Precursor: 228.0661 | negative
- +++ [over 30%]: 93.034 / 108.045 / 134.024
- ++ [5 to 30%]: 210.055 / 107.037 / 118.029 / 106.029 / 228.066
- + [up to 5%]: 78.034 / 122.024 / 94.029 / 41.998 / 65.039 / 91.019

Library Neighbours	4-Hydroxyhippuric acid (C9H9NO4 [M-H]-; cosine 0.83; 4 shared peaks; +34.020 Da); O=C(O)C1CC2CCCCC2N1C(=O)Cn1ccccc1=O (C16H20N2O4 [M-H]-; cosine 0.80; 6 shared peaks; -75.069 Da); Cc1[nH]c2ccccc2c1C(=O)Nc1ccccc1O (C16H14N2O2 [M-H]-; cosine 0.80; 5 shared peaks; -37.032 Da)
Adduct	[M-H]-
Formula	C13H11NO3
Diagnostic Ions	41.998 = cyanate
Groups	amide; phenol; benzene ring
Name	osalmid
Smiles	c1cc(NC(=O)c2ccccc2O)ccc1O
Instrument	Orbitrap ID-X
Collision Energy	45% (normalized)
